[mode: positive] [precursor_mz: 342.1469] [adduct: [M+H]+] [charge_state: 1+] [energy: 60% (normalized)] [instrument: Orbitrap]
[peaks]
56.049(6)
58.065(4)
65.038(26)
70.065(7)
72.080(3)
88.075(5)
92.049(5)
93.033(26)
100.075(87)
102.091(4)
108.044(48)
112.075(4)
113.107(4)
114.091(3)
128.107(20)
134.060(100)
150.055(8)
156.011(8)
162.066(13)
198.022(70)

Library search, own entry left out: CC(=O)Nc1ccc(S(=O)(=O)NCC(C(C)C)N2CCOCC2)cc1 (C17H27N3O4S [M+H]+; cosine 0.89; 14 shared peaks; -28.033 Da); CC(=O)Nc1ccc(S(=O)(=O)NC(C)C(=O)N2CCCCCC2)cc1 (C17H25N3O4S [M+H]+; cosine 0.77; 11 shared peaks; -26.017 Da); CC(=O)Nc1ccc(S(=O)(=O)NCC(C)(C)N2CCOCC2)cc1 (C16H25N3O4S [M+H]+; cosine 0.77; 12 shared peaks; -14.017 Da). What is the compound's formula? C15H23N3O4S. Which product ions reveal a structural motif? 100.075 = methylene-morpholinium. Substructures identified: amide; tertiary amine; sulfonamide; benzene ring; morpholine. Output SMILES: CC(=O)Nc1ccc(S(=O)(=O)NCCCN2CCOCC2)cc1.
